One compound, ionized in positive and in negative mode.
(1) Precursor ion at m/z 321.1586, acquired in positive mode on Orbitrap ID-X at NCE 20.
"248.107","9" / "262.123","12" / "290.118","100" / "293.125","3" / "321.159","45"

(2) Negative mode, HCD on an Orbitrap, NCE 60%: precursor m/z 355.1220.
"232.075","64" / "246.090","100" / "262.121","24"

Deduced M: 320.1513 from 321.1586 as [M+H]+, 320.1526 from 355.1220 as [M+Cl]-.
- Molecular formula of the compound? C20H20N2O2
- Product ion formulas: from the [M+H]+ precursor, 290.118 C19H16NO2+, 262.123 C18H16NO+, 248.107 C17H14NO+
- Suggested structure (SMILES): COc1cccc(-c2[nH]c3ccccc3c2C2CCC(=O)N2C)c1
